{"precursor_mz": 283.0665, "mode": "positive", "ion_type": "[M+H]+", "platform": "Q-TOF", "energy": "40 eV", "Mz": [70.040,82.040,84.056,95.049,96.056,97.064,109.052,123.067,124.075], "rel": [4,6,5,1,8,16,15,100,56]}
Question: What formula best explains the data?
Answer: C11H11FN4O2S
Question: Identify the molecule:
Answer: 4-(4-fluorobenzenesulfonyl)-4H,5H,6H,7H-[1,2,4]triazolo[1,5-a]pyrimidine
Question: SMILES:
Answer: c12ncnn1CCCN2S(=O)(=O)c1ccc(F)cc1
